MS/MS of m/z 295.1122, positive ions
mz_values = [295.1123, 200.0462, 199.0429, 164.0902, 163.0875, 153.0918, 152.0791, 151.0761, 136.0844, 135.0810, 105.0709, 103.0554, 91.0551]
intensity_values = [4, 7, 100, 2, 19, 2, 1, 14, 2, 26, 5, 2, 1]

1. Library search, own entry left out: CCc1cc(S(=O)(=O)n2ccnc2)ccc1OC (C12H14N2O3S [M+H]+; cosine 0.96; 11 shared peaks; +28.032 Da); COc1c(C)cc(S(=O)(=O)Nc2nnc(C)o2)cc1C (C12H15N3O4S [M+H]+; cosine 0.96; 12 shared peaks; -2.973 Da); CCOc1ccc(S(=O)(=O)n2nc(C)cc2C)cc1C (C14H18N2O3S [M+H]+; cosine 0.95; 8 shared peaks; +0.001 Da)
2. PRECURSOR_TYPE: [M+H]+
3. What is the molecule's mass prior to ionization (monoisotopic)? 294.1038
4. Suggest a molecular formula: C14H18N2O3S
5. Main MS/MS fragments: 199.0429 C9H11O3S+; 135.0810 C9H11O+; 105.0709 C8H9+
6. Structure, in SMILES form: CCc1cc(S(=O)(=O)n2nc(C)cc2C)ccc1OC
7. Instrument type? Bruker timsTOF Pro 2
8. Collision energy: 20 eV
9. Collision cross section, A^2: 166.2
